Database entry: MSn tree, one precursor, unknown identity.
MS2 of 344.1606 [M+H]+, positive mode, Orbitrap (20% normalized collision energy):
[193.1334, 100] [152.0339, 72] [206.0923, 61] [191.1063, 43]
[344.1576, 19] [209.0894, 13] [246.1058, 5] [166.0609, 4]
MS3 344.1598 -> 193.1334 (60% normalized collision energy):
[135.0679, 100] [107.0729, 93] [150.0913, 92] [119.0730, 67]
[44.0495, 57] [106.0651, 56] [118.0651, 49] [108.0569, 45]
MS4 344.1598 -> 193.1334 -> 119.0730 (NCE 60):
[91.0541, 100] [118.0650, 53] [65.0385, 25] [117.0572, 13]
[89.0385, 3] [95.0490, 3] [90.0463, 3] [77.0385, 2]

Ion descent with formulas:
C18H22N3O4+ -(C7H5NO3)-> C11H17N2O+ -(C3H8NO)-> C8H9N+
1. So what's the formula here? C18H21N3O4
2. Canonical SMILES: COc1cccc(N2CCN(C(=O)c3c[nH]c(=O)cc3OC)CC2)c1
